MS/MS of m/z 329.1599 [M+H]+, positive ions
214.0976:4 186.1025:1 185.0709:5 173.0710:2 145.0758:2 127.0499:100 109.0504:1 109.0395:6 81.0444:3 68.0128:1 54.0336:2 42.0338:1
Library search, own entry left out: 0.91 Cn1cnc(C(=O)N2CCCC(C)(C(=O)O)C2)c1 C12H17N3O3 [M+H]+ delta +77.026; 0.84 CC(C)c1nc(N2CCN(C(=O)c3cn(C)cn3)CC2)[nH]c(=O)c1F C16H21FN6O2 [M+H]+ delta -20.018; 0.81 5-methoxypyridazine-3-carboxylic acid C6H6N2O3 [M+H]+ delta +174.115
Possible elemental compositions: C17H28O2S2 (-1.4 ppm), C17H20N4O3 (-2.8 ppm), C10H25FN6OS2 (+3.3 ppm); 23 CHNOPSFCl formulas within 5 ppm
Chemical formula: C17H20N4O3
Give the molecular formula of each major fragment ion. 214.0976 C12H12N3O+; 185.0709 C11H9N2O+; 109.0395 C5H5N2O+
Identify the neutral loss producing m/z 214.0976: C5H9NO2
Can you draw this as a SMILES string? Cc1ccc(NC(=O)c2cn(C)cn2)cc1C(=O)N1CCOCC1
MS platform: Orbitrap ID-X
Which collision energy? NCE 60%
